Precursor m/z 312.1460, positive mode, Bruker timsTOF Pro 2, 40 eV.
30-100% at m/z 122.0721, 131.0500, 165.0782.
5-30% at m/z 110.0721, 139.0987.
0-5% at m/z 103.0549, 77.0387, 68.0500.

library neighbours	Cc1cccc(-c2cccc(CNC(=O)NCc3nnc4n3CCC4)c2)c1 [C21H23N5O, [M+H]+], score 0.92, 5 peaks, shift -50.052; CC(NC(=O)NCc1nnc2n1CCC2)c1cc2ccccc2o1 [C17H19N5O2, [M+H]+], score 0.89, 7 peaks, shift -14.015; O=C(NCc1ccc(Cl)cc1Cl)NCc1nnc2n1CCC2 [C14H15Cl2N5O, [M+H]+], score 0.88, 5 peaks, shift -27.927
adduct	[M+H]+
candidate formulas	C16H17N5O2 (+1.6 ppm), C12H22FNO7 (+2.2 ppm), C14H22N3O3P (-3.7 ppm), C11H17F4N5O (+5.8 ppm), C13H27ClNO3P (-9.6 ppm); 27 CHNOPSFCl formulas within 10 ppm
formula	C16H17N5O2
smiles	C(=O)(NCc1cc2ccccc2o1)NCc1nnc2n1CCC2
